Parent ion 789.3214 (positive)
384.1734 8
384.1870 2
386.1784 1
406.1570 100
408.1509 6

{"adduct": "[2M+Na]+", "formula": "C21H25N3O2S", "instrument": "Bruker timsTOF Pro 2", "collision_energy": "stepped 20/40/60 eV", "ccs": "282.3"}
